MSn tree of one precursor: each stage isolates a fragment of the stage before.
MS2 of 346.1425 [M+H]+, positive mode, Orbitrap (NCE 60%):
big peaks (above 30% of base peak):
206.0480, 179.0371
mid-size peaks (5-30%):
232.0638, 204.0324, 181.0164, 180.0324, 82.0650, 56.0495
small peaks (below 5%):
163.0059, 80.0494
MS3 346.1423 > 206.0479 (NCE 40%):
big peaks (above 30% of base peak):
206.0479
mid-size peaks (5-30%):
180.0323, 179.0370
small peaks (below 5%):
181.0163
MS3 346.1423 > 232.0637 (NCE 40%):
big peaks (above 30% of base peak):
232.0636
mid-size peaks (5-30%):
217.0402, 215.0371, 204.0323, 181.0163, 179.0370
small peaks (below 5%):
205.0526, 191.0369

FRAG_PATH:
C17H21ClN5O+ -(C7H12N2O)-> C10H9ClN3+
C17H21ClN5O+ -(C5H10N2O)-> C12H11ClN3+
MolecularFormula: C17H20ClN5O. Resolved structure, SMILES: O=C(CN1CCN(c2ccc3cc(Cl)cnc3n2)CC1)NC1CC1. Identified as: 2-[4-(6-chloro-1,8-naphthyridin-2-yl)piperazin-1-yl]-N-cyclopropylacetamide.
